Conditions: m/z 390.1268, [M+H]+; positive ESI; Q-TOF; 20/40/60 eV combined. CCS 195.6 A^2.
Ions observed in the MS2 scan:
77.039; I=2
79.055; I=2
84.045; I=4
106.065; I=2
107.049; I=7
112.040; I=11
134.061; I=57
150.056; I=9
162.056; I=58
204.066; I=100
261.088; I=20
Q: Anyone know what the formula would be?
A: C19H17F2N3O4
Q: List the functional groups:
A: amide; lactam; benzene ring; aryl fluoride
Q: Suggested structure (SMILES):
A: C(NC(=O)CCN1C(=O)COc2ccccc21)C(=O)Nc1ccc(F)c(F)c1
